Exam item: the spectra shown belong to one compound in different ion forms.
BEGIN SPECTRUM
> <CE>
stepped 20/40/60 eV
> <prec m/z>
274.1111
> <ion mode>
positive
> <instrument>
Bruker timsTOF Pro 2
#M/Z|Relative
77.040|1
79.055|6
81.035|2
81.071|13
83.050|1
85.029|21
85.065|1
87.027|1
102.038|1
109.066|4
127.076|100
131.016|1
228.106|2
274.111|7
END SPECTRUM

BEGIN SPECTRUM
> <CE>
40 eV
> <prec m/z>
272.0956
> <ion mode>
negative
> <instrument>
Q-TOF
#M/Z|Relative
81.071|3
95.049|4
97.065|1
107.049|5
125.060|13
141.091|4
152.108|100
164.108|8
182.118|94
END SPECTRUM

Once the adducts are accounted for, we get 273.1038 from 274.1111 as [M+H]+, 273.1029 from 272.0956 as [M-H]-.
{"formula": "C12H19NO4S", "fragments": "from the [M+H]+ precursor, 127.076 C7H11O2+, 109.066 C7H9O+, 85.029 C4H5O2+, 81.071 C6H9+, 79.055 C6H7+", "smiles": "O=C(CCC1CCCO1)NC1(C(=O)O)CCSC1", "name": "3-[3-(oxolan-2-yl)propanamido]thiolane-3-carboxylic acid"}
